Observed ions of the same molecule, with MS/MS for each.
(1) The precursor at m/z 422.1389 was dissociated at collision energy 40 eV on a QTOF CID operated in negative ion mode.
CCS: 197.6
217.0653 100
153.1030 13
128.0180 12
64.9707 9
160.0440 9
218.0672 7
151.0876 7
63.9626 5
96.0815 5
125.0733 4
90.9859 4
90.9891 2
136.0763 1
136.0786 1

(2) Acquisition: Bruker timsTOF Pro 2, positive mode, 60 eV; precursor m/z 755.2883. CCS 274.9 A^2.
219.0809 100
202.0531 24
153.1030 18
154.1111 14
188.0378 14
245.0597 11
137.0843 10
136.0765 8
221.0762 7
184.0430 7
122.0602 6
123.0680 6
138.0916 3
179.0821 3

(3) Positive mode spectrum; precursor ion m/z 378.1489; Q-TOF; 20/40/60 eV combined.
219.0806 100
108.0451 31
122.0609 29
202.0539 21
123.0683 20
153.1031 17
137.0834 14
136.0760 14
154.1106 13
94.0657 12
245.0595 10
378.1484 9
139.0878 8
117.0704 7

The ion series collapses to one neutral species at 377.1407 from 422.1389 as [M+HCOO]-; 377.1405 from 755.2883 as [2M+H]+; 377.1416 from 378.1489 as [M+H]+.
- From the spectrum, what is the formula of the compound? C18H23N3O4S
- Main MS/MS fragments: from the [M+H]+ precursor, 202.0539 C8H12NO3S+, 153.1031 C8H13N2O+, 123.0683 C7H9NO+, 122.0609 C7H8NO+, 108.0451 C6H6NO+
- Resolved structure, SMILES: CNC(=O)C1CCS(=O)(=O)C12CN(C(=O)NC1Cc3ccccc3C1)C2
